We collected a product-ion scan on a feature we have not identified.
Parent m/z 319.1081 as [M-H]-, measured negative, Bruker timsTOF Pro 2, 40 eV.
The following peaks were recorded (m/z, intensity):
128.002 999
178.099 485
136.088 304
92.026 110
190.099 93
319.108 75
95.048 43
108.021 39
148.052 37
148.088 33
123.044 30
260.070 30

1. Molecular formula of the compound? C14H17ClN6O
2. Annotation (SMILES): CC(=O)Nc1c[nH]nc1C1CCCN(c2ncc(Cl)cn2)C1
3. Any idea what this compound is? N-{3-[1-(5-chloropyrimidin-2-yl)piperidin-3-yl]-1H-pyrazol-4-yl}acetamide
